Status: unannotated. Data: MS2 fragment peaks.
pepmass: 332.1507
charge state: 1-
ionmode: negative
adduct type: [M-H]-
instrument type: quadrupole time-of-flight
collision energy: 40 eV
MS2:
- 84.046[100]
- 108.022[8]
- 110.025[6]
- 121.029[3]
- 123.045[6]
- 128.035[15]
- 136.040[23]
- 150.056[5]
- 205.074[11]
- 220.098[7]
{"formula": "C18H23NO5", "groups": "carboxylic acid, amide, methoxy, benzene ring", "smiles": "COc1cccc(CNC(=O)C2CC2C(=O)O)c1OC1CCCC1"}
